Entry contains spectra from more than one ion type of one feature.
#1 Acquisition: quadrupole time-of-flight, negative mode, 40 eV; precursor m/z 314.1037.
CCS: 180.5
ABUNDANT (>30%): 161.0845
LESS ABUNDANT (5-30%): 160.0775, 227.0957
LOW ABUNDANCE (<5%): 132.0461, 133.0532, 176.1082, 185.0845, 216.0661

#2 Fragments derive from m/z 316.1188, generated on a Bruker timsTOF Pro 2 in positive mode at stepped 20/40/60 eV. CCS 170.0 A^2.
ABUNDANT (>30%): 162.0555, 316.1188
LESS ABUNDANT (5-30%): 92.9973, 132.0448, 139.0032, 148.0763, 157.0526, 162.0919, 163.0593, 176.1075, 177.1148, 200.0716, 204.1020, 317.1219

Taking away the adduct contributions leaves 315.1110 from 314.1037 as [M-H]-; 315.1115 from 316.1188 as [M+H]+.
formula	C17H17NO5
fragments	from the [M+H]+ precursor, 177.1148 C11H15NO+, 162.0919 C10H12NO+, 162.0555 C9H8NO2+, 157.0526 C10H7NO+, 139.0032 C6H3O4+
smiles	COc1ccc2c(c1)CCCCN2C(=O)c1cc(C(=O)O)co1
